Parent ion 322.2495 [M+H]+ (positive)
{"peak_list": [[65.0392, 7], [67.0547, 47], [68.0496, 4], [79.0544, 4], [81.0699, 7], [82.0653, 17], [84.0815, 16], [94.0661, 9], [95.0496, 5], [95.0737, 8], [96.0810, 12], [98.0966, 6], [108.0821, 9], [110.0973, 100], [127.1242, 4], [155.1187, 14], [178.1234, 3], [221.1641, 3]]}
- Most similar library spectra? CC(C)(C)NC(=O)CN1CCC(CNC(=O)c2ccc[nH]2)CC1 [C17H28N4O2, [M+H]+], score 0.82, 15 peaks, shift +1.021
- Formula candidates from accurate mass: C15H32FN3O3 (-1.7 ppm), C18H31N3O2 (+1.9 ppm), C13H32ClN7 (+4.5 ppm), C15H35N3O2S (-8.6 ppm); 10 CHNOPSFCl formulas within 10 ppm
- Which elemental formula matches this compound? C18H31N3O2
- The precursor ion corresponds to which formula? C18H32N3O2+
- Write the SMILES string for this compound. N(CC1CCN(CC(=O)NC(C)(C)C)CC1)C(=O)C1CC=CC1
- MS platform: Bruker timsTOF Pro 2
- Collision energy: 60 eV
- Collision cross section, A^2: 192.1
